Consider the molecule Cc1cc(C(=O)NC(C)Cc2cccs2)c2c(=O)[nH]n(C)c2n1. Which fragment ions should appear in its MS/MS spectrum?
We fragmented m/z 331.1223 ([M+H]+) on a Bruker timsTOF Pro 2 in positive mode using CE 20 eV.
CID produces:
strong (>30%): 233.104 207.088 125.042 331.123
medium (5-30%): 190.061 189.077
weak (<5%): 97.011 313.112
CCS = 176.7
